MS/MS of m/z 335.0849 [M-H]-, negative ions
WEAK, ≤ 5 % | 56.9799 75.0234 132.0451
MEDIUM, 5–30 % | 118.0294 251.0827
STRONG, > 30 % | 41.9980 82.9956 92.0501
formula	C19H16N2O2S
smiles	c1(C(=O)Nc2cccc(C(=O)Nc3cccc(C)c3)c2)cccs1
name	N-[3-(3-toluidinocarbonyl)phenyl]-2-thiophenecarboxamide
instrument	Orbitrap ID-X
collision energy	NCE 60%
